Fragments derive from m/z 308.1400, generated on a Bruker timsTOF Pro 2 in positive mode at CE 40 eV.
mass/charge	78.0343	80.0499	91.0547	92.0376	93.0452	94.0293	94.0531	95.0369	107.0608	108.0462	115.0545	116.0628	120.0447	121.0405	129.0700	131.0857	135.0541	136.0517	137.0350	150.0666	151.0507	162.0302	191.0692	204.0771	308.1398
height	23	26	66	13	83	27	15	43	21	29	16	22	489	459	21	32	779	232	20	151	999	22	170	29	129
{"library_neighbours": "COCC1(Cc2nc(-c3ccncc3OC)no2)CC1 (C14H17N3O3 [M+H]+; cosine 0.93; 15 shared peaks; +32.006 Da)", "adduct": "[M+H]+", "candidate_formulas": "C13H20F3N3S (-0.9 ppm), C18H17N3O2 (+2.1 ppm), C15H21N3O2S (-8.9 ppm); 31 CHNOPSFCl formulas within 10 ppm", "formula": "C18H17N3O2", "smiles": "c1nccc(-c2noc(CC3CC3c3ccccc3)n2)c1OC", "name": "3-methoxy-4-(5-{[(1S,2R)-2-phenylcyclopropyl]methyl}-1,2,4-oxadiazol-3-yl)pyridine"}
